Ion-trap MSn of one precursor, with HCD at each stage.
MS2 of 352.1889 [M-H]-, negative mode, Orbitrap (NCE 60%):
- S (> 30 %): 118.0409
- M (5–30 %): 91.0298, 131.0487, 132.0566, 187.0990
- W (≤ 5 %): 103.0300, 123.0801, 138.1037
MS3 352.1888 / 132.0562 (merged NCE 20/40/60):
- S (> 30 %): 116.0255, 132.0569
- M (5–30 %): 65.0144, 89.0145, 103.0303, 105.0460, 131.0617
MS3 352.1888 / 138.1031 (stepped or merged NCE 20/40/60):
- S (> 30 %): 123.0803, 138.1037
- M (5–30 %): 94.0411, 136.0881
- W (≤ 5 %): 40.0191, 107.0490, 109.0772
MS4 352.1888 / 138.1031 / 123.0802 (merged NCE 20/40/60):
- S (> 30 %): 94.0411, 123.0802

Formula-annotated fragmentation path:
C18H22N7O-, minus C11H16N4O gives C7H6N3-
C18H22N7O-, minus C11H10N4O gives C7H12N3-, minus CH3 gives C6H9N3-
Give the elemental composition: C18H23N7O. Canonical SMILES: CCCc1cc(NC(=O)N2CCN(c3ccc(C#N)cn3)CC2)n(C)n1.
